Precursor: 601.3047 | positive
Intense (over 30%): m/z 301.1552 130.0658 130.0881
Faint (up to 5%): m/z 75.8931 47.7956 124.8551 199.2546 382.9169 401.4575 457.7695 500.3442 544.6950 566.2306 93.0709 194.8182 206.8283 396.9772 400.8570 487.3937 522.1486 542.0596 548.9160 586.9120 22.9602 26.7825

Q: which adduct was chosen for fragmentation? [2M+H]+. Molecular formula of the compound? C17H20N2O3. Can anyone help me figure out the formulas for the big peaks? 301.1552 C17H21N2O3+, 130.0881 C6H12NO2+, 130.0658 C9H8N+. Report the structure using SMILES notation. O=C(O)C1CCCCN1C(=O)CCc1ccc2[nH]ccc2c1. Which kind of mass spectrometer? Bruker timsTOF Pro 2. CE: 20/40/60 eV combined. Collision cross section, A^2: 222.0.
